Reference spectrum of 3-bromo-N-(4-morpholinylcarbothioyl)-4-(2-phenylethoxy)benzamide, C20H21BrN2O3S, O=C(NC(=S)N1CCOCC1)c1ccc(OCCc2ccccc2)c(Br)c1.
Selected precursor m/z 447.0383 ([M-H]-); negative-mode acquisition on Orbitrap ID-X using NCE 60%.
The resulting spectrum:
**>30%** 57.975 [CNS-] / 78.918 [Br-]
**5-30%** 150.985 / 170.944 [C6H4BrO-] / 201.908 / 255.906 [C8H3BrNO2S-]
**<5%** 169.937 [C6H3BrO-] / 197.931 [C7H3BrO2-] / 229.903 / 237.949 [C9H5BrNO2-] / 252.973 / 294.953 [C11H8BrN2OS-]
